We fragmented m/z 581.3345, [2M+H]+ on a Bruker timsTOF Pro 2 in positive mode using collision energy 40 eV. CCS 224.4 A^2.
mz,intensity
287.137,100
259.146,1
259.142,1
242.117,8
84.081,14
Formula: C16H22N2O3
Fragments: 242.117 C15H16NO2+; 84.081 C5H10N+
Smiles: O=C1OCCN1CCCN1CCCC1c1ccc(O)cc1
Name: 3-{3-[2-(4-hydroxyphenyl)pyrrolidin-1-yl]propyl}-1,3-oxazolidin-2-one
